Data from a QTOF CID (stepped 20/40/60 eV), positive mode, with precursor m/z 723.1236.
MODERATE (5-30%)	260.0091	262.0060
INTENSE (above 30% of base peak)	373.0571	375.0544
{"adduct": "[2M+Na]+", "neutral_mass": "350.0669", "formula": "C16H15ClN2O5"}
